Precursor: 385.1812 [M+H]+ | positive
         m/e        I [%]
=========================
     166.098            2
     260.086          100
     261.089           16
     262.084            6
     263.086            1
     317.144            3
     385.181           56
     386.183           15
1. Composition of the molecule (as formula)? C19H24N6OS
2. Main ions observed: 260.086 C13H14N3OS+
3. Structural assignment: Cc1ccc(C)c(-n2c(C)nnc2SCC(=O)NCCCn2cccn2)c1
4. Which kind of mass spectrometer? Bruker timsTOF Pro 2
5. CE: 20 eV
6. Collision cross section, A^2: 192.7
